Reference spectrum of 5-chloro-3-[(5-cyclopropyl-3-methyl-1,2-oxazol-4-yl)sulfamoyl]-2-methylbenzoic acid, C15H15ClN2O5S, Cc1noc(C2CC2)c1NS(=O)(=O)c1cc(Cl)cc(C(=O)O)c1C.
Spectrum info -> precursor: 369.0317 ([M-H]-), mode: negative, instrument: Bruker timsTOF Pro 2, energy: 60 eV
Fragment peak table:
85.0295;32  89.0398;100  96.0457;91  105.0338;3  133.0295;84  137.0706;5  140.0020;4  153.0016;12  169.0062;2  188.9809;2
